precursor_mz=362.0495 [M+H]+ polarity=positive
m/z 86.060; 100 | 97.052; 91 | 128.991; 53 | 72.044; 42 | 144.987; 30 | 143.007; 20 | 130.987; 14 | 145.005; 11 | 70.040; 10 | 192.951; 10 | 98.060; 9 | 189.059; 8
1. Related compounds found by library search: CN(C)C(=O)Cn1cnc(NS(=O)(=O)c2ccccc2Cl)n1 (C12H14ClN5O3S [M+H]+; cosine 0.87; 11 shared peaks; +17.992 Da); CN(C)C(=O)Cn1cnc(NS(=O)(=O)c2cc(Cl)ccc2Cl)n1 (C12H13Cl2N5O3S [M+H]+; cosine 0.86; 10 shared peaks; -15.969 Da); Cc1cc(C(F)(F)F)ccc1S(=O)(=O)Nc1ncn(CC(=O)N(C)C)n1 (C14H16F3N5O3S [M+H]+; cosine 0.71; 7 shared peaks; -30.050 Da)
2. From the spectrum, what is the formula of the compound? C12H13ClFN5O3S
3. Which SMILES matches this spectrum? CN(C)C(=O)Cn1cnc(NS(=O)(=O)c2ccc(F)cc2Cl)n1
4. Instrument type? Bruker timsTOF Pro 2
5. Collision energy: 60 eV
6. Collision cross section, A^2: 178.0
